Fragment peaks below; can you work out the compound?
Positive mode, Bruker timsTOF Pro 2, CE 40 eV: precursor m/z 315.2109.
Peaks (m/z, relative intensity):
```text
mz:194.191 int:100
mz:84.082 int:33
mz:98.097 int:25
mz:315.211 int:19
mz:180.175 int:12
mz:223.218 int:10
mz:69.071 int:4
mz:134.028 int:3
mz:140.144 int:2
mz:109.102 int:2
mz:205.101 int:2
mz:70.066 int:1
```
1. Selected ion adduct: [M+H]+
2. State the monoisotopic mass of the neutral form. 314.2028
3. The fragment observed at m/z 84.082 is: C5H10N+
4. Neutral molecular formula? C16H30N2O2S
5. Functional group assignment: tertiary amine; sulfonamide; piperidine
6. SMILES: O=S1(=O)CCCN1C1CCCN(CCCC2CCCC2)C1
